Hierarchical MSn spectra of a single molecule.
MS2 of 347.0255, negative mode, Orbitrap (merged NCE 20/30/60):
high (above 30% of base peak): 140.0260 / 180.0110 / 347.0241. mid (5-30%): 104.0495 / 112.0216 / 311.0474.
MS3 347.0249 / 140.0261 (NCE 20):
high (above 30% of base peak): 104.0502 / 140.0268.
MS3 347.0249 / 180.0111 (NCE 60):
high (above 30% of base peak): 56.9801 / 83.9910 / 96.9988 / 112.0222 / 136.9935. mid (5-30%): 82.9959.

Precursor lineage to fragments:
C16H12ClN2O3S-, minus C8H6ClNO gives C8H6NO2S-
ADDUCT	[M-H]-
FORMULA	C16H13ClN2O3S
SMILES	Cc1ccc(NC(=O)c2c(O)c3sccc3n(C)c2=O)c(Cl)c1
